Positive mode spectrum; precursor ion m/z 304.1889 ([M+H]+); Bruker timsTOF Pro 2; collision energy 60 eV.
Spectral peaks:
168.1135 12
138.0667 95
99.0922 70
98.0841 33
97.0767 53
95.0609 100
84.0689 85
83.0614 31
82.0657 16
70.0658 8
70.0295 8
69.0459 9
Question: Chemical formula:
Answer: C14H21N7O
Question: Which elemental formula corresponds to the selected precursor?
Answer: C14H22N7O+
Question: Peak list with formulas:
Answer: 138.0667 C6H8N3O+; 99.0922 C5H11N2+; 98.0841 C5H10N2+; 97.0767 C5H9N2+; 95.0609 C5H7N2+; 84.0689 C4H8N2+; 83.0614 C4H7N2+; 82.0657 C5H8N+
Question: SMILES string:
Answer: CN1CCN(C(=O)NCCn2cccn2)CC1c1ncc[nH]1
Question: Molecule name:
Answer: 3-(1H-imidazol-2-yl)-4-methyl-N-[2-(1H-pyrazol-1-yl)ethyl]piperazine-1-carboxamide
